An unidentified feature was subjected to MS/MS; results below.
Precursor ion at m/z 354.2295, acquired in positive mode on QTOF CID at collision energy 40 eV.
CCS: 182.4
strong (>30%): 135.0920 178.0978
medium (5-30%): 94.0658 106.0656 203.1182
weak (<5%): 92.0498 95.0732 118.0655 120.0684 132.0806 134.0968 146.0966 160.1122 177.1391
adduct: [M+H]+
neutral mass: 353.2216
formula: C20H27N5O
rdbe: 10
smiles: CN(C)c1cccc(CNC(=O)N2CCC(Cc3cccnc3)CC2)n1
